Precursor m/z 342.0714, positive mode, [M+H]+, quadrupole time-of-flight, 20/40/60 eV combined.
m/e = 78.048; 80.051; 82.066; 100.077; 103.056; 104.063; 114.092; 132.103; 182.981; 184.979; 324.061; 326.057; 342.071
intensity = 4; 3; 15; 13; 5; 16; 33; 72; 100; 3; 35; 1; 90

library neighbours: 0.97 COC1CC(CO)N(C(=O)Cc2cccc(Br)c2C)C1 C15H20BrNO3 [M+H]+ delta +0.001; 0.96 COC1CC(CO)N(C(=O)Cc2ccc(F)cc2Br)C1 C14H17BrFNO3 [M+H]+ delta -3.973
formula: C15H20BrNO3
neutral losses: H2O (water) to 324.061
groups: amide, alcohol, methoxy, benzene ring, pyrrolidine, aryl bromide
smiles: COC1CC(CO)N(C(=O)Cc2ccc(Br)cc2C)C1
